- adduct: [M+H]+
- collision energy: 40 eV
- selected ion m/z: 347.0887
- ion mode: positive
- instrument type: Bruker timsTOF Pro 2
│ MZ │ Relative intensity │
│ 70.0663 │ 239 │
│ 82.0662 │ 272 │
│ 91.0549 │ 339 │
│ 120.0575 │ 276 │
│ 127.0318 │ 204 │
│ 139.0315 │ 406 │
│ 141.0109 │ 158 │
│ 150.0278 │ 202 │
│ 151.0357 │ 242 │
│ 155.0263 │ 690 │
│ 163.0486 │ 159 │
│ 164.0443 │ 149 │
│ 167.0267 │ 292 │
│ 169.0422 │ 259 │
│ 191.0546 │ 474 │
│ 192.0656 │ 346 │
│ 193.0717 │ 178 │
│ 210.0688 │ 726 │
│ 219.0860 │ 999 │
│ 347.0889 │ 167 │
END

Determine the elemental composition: C14H14ClF3N4O. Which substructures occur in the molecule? tertiary amine, benzene ring, trifluoromethyl, aryl chloride. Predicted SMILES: FC(F)(F)c1nnc2n1CCN(CCOc1cccc(Cl)c1)C2. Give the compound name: 7-[2-(3-chlorophenoxy)ethyl]-3-(trifluoromethyl)-5H,6H,7H,8H-[1,2,4]triazolo[4,3-a]pyrazine.
